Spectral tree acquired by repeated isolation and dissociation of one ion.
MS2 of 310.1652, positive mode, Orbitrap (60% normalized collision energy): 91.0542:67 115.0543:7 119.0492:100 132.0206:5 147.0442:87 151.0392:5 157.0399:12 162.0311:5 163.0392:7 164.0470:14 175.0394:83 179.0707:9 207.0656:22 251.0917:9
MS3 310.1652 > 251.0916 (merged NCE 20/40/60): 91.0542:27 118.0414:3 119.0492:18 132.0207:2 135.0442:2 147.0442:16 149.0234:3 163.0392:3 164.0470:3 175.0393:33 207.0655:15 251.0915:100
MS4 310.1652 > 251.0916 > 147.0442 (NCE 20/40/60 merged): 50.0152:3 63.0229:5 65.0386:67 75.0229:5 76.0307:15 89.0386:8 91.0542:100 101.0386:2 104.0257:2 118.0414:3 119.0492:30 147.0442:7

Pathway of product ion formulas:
C16H24NO5+ -(C3H9N)-> C13H15O5+ -(C4H8O3)-> C9H7O2+
ADDUCT	[M]+
FORMULA	C16H24NO5+
CLASS	Cinnamic acids and derivatives / Hydroxycinnamic acids and derivatives
SMILES	COc1cc(C=CC(=O)OCC[N+](C)(C)C)cc(OC)c1O
NAME	sinapine iodide
